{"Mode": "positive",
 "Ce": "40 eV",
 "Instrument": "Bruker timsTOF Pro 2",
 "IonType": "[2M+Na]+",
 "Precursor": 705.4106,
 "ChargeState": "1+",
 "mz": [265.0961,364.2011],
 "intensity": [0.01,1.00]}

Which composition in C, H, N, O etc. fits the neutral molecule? C20H27N3O2. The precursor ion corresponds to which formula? C40H54N6NaO4+. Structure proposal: O=C(NCC(=O)N1CCC=C(c2ccccc2)C1)NC1CCCCC1.
